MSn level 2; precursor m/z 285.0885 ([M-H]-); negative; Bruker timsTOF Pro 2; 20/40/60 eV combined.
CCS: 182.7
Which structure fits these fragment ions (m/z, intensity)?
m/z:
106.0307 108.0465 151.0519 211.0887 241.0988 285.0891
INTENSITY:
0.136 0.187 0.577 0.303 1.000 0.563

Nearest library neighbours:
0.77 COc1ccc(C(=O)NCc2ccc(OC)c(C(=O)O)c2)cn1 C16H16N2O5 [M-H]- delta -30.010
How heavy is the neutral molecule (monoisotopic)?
286.0954
Possible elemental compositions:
C15H14N2O4 (+1.5 ppm), C9H20Cl2N4O2 (-1.9 ppm), C12H21ClF2OS (-4.2 ppm), C11H20ClFO5 (-8.9 ppm); 40 CHNOPSFCl formulas within 10 ppm
Empirical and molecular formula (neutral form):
C15H14N2O4
Precursor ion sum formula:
C15H13N2O4-
Name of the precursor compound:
4-{[(6-methoxypyridin-3-yl)formamido]methyl}benzoic acid
Enter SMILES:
COc1ccc(C(=O)NCc2ccc(C(=O)O)cc2)cn1
